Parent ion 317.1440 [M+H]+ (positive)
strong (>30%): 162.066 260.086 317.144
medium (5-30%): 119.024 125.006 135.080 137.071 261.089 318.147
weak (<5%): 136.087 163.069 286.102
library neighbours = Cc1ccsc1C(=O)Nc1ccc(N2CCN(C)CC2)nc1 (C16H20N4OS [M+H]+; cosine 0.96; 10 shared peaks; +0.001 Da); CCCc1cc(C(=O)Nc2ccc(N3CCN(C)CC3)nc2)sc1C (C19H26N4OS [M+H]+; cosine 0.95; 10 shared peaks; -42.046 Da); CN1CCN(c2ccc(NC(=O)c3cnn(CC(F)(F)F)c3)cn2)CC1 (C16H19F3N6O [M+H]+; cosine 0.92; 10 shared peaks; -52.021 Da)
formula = C16H20N4OS
fragments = 260.086 C13H14N3OS+; 162.066 C8H8N3O+; 125.006 C6H5OS+
smiles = c1nc(N2CCN(C)CC2)ccc1NC(=O)c1cc(C)cs1
instrument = Bruker timsTOF Pro 2
collision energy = stepped 20/40/60 eV
ccs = 183.5
